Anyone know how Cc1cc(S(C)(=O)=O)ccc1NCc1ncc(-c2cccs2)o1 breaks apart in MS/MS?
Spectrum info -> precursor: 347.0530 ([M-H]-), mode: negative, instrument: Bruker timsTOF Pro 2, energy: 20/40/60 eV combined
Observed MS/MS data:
data <- data.frame(mass = c(66.000, 82.996, 107.991, 150.002, 347.054),
  h = c(34.1, 11.9, 2.4, 100.0, 15.4))
